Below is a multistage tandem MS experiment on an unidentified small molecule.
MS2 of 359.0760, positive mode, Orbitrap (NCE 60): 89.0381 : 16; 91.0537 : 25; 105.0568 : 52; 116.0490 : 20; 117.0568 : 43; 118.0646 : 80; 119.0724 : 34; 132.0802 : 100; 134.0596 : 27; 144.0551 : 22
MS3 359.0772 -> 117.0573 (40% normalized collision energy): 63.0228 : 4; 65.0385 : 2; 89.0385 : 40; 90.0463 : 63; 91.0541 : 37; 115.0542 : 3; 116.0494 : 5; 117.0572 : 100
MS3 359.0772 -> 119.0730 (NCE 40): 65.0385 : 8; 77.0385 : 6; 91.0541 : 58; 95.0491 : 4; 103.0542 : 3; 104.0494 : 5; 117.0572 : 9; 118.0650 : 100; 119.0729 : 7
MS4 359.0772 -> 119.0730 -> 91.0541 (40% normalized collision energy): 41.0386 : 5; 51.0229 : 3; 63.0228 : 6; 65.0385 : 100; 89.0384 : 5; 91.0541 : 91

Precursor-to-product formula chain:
C16H15ClF3N2O2+ -(C8H8ClF3NO2)-> C8H7N+
C16H15ClF3N2O2+ -(C8H6ClF3NO2)-> C8H9N+ -(CH2N)-> C7H7+
Which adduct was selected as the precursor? [M+H]+
Which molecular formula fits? C16H14ClF3N2O2
Compound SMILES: FC(F)(F)c1cnc(Oc2ccc(N3CCOCC3)cc2)c(Cl)c1
